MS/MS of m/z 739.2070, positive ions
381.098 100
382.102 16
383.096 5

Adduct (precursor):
[2M+Na]+
Monoisotopic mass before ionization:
358.1084
Which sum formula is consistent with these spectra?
C19H19ClN2O3
What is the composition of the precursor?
C38H38Cl2N4NaO6+
Instrument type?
Bruker timsTOF Pro 2
Energy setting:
20 eV
CCS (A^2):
256.8
